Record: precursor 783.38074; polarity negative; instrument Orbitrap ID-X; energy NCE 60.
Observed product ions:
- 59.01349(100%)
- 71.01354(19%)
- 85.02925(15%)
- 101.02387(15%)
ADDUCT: [M+HCOO]-
NEUTRAL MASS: 738.3827
PRECURSOR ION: C39H59O16-
FRAGMENTS: 101.02387 C4H5O3-; 85.02925 C4H5O2-; 71.01354 C3H3O2-; 59.01349 C2H3O2-
DIAGNOSTIC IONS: 59.01349 = acetate or sugar cross-ring ion
FORMULA: C38H58O14
RDBE: 10
CLASS: Steroid lactones
NP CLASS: Terpenoids > Steroids
GROUPS: ester; lactone; alcohol; methoxy; glycoside; steroid-type tetracycle
SMILES: COC1CC(OC2CCC3(C)C(CCC4C3CCC3(C)C(C5=CC(=O)OC5)C(OC(C)=O)CC43O)C2)OC(C)C1OC1OC(CO)C(O)C(O)C1O
NAME: Urechitoxin
REPORTED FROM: Pentalinon luteum, Nerium oleander
